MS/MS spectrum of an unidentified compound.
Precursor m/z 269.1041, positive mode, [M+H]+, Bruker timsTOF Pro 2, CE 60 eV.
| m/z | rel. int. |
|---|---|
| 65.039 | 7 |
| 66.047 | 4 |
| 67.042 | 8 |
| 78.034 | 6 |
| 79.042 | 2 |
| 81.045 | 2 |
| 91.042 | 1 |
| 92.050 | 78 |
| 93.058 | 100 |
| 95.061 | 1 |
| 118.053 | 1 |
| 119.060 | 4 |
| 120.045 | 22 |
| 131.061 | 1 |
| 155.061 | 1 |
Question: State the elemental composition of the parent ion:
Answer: C14H13N4O2+
Question: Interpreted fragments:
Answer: 120.045 C7H6NO+; 93.058 C6H7N+; 92.050 C6H6N+
Question: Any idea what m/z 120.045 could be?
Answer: C7H6NO+
Question: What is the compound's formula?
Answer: C14H12N4O2
Question: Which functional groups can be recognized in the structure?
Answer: amide; pyridine
Question: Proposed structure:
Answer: Cc1noc2ncc(NC(=O)Cc3cccnc3)cc12
